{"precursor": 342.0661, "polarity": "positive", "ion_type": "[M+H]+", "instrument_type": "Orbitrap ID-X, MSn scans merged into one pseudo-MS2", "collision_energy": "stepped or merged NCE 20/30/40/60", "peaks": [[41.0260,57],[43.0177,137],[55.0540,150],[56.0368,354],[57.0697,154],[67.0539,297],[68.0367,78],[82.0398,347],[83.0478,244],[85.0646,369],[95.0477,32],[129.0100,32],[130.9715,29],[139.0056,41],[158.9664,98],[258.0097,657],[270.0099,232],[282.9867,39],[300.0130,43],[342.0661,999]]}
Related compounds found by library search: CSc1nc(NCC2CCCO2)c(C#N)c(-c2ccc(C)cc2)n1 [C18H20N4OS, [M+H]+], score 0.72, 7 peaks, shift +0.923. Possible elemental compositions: C9H10F3N5O6 (+1.5 ppm), C9H18F3NO5S2 (+2.9 ppm), C14H16ClN3O3S (-3.7 ppm), C13H13F5NO2P (-4.6 ppm); 51 CHNOPSFCl formulas within 5 ppm. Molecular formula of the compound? C14H16ClN3O3S. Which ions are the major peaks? 258.0097 C9H9ClN3O2S+, 85.0646 C5H9O+, 82.0398 C3H4N3+. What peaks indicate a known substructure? 57.0697 = butyl cation. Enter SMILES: O=S(=O)(Nc1cnn(C2CCOCC2)c1)c1cccc(Cl)c1.
